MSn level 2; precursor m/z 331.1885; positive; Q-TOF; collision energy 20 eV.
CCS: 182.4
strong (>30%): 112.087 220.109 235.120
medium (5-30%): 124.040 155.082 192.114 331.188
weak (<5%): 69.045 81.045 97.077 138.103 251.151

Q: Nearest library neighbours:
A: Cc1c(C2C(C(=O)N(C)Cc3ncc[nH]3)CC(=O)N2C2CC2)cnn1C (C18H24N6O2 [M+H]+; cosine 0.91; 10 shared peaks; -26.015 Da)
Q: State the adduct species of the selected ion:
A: [M+H]+
Q: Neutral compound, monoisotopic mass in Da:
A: 330.1804
Q: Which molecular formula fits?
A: C16H22N6O2
Q: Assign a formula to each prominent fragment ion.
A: 235.120 C11H15N4O2+; 220.109 C11H14N3O2+; 112.087 C5H10N3+
Q: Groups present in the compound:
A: amide; lactam; imidazole; pyrazole
Q: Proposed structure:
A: Cc1c(C2C(C(=O)N(C)Cc3ncc[nH]3)CC(=O)N2C)cnn1C
